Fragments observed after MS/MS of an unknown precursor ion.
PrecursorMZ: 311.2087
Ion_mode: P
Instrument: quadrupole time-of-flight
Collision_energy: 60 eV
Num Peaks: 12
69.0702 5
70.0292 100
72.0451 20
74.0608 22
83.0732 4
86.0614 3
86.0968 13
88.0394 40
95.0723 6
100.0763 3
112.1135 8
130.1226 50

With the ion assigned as [M+H]+, the free molecule has mass 311.2087 - 1.0073 = 310.2014.
Neutral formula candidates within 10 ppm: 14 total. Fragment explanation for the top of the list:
C15H26N4O3 +3.0 ppm, 98%
C13H28F2N4S +3.7 ppm, 83%
C13H23FN8 -5.0 ppm, 83%
C9H27N8O2P +6.3 ppm, 98%
C10H24F2N8O -8.7 ppm, 98%
Equal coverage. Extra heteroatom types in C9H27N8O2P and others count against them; C15H26N4O3 stands (+3.0 ppm, RDBE 5).
Taking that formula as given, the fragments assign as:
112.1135 C7H14N+, loss of C8H13N3O3
88.0394 C3H6NO2+, loss of C12H21N3O
86.0968 C5H12N+, loss of C10H15N3O3
74.0608 C3H8NO+, loss of C12H19N3O2
72.0451 C3H6NO+, loss of C12H21N3O2
70.0292 C3H4NO+, loss of C12H23N3O2
69.0702 C5H9+, loss of C10H18N4O3
Fragment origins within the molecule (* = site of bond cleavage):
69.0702 *CC(*)CCC
Taken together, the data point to N-[(5-tert-butyl-1,2,4-oxadiazol-3-yl)methyl]-2-propylmorpholine-4-carboxamide (C15H26N4O3; CCCC1CN(C(=O)NCc2noc(C(C)(C)C)n2)CCO1).
